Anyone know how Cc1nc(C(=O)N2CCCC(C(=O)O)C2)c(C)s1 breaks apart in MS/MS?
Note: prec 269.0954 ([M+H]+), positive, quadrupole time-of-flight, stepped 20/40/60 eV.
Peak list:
dominant [over 30%]: [140.017 [C6H6NOS+]]
intermediate [5 to 30%]: [70.996 / 98.990 / 158.027 / 251.085 [C12H15N2O2S+] / 269.096 [C12H17N2O3S+]]
minor [up to 5%]: [112.022 [C5H6NS+] / 112.076 [C6H10NO+]]
